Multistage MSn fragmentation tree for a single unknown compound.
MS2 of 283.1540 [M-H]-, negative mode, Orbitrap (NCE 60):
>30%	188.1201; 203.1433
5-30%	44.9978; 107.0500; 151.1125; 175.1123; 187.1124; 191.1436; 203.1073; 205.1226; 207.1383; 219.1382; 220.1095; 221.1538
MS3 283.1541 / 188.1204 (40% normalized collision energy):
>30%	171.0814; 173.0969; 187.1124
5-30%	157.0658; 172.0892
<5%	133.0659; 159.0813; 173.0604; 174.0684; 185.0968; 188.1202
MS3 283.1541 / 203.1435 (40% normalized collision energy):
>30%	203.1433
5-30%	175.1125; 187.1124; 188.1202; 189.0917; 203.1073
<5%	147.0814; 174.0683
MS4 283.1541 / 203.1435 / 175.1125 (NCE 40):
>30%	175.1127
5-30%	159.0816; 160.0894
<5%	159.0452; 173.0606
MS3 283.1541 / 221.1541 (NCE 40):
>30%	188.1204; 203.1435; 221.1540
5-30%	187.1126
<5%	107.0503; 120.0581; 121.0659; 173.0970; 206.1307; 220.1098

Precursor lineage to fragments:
C15H23O5-, minus C2H7O4 gives C13H16O-
C15H23O5-, minus CH4O4 gives C14H19O-, minus C2H4 gives C12H15O-
C15H23O5-, minus CH2O3 gives C14H21O2-
formula: C15H24O5
class: Organic acids and derivatives > Hydroxy acids and derivatives > Alpha hydroxy acids and derivatives
smiles: CC1(C)CCCC2(C)C1C(O)C=C(CO)C2(O)C(=O)O
